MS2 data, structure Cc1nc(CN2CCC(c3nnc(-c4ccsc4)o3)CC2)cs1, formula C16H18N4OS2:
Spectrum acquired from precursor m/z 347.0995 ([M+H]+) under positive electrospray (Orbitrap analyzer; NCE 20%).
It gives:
5-30%: m/z 112.021 [C5H6NS+]
above 30% of base peak: m/z 347.099 [C16H19N4OS2+]
